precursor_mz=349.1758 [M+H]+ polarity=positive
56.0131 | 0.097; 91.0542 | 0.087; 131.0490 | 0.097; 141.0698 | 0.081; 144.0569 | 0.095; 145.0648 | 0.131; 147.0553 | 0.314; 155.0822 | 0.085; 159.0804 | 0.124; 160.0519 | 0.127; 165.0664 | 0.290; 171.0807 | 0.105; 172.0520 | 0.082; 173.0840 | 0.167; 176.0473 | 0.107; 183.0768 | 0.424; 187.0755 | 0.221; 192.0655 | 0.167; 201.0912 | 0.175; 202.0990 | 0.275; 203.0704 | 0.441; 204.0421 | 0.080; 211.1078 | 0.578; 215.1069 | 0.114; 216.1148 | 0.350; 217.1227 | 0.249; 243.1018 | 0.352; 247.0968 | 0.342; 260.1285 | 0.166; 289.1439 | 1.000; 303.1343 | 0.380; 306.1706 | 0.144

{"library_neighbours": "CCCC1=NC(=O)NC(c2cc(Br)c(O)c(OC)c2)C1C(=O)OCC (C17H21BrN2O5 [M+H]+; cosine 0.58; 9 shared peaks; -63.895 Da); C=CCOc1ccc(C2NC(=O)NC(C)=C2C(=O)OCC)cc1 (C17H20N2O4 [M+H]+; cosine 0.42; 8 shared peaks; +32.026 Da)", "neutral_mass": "348.1685", "candidate_formulas": "C18H24N2O5 (0.0 ppm), C17H30FO2PS (-0.8 ppm), C24H22F2 (-1.2 ppm), C15H28ClF3O3 (+1.8 ppm), C19H28N2S2 (-2.5 ppm); 28 CHNOPSFCl formulas within 5 ppm", "formula": "C18H24N2O5", "precursor_ion": "C18H25N2O5+", "fragments": "303.1343 C16H19N2O4+, 289.1439 C17H21O4+, 247.0968 C14H15O4+, 243.1018 C15H15O3+, 216.1148 C14H16O2+, 211.1078 C10H15N2O3+, 183.0768 C8H11N2O3+, 147.0553 C8H7N2O+", "groups": "ester, methoxy, urea, benzene ring", "smiles": "C(C)CC1=C(C(=O)OCC)C(c2cccc(OC)c2OC)NC(=O)N1", "name": "ethyl 4-(2,3-dimethoxyphenyl)-2-oxo-6-propyl-1,2,3,4-tetrahydropyrimidine-5-carboxylate", "instrument": "Orbitrap ID-X, MSn scans merged into one pseudo-MS2", "collision_energy": "stepped or merged NCE 15/20/40/60"}
